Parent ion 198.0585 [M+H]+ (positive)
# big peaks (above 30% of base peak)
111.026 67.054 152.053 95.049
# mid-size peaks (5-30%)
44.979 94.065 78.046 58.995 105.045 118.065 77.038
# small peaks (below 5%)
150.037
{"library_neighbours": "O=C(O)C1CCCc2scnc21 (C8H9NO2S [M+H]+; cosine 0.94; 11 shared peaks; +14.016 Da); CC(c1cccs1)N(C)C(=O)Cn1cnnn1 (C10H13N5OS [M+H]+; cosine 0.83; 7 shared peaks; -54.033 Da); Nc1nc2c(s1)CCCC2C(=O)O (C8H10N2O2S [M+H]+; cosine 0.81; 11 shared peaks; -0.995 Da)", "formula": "C9H11NO2S", "fragments": "152.053 C8H10NS+, 150.037 C8H8NS+, 111.026 C6H7S+, 67.054 C5H7+", "smiles": "Cc1nc2c(s1)CCCC2C(=O)O", "instrument": "Orbitrap ID-X", "collision_energy": "NCE 60%"}
